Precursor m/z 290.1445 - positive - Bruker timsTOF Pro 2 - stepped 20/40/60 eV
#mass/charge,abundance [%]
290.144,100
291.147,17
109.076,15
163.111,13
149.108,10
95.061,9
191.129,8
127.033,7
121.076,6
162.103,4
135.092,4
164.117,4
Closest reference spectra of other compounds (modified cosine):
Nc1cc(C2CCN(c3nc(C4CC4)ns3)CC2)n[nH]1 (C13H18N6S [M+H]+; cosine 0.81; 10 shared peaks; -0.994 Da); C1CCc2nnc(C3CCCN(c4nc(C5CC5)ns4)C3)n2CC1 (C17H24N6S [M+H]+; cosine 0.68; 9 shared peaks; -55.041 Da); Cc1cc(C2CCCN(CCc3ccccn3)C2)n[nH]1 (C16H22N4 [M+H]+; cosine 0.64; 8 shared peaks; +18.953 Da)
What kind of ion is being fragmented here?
[M+H]+
Give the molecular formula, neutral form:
C14H19N5S
Which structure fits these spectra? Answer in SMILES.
Cc1cc(C2CCN(c3nc(C4CC4)ns3)CC2)[nH]n1
What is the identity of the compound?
1-(3-cyclopropyl-1,2,4-thiadiazol-5-yl)-4-(3-methyl-1H-pyrazol-5-yl)piperidine
